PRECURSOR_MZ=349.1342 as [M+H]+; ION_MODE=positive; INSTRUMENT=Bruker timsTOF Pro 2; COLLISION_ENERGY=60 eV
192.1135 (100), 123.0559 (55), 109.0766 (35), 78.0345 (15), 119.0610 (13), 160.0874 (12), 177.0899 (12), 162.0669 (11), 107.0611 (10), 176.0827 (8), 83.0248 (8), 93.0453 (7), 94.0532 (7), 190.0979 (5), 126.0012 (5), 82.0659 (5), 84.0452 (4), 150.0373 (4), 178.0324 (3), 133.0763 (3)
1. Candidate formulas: C14H25N2O4PS (-1.0 ppm), C8H16F4N8O3 (-3.5 ppm), C16H20N4O3S (+3.8 ppm), C13H16N8O4 (-7.3 ppm); 85 CHNOPSFCl formulas within 10 ppm
2. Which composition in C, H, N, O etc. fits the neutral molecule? C16H20N4O3S
3. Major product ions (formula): 192.1135 C10H14N3O+; 176.0827 C9H10N3O+; 162.0669 C8H8N3O+; 160.0874 C9H10N3+; 123.0559 C6H7N2O+; 119.0610 C7H7N2+; 107.0611 C6H7N2+; 78.0345 C5H4N+
4. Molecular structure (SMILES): COC(=O)c1nc(C2CCCN2c2nc(C)cc(OC)n2)sc1C
